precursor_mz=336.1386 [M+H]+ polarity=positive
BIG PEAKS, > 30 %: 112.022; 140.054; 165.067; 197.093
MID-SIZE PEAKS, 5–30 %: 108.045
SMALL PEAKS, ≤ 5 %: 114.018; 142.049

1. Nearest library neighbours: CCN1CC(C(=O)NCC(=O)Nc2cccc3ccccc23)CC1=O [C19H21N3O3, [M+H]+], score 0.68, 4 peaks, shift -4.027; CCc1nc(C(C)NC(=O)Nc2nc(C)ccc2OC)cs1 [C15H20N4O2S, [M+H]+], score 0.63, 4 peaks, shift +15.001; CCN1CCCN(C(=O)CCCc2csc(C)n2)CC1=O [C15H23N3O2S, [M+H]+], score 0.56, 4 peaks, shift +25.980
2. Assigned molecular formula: C16H21N3O3S
3. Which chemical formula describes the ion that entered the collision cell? C16H22N3O3S+
4. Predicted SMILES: COC(=O)C1=C(C)N(C)C(=O)N(C)C1c1cnc(C2CCC2)s1
5. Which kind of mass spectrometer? Bruker timsTOF Pro 2
6. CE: 40 eV
7. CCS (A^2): 179.9
